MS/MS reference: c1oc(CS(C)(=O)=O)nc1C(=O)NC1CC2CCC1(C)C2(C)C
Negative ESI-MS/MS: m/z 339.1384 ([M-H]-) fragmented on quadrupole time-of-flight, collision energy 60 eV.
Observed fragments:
63.963 303
78.987 763
95.026 106
103.957 343
118.981 999
124.027 27
142.990 25
151.051 31
259.145 20
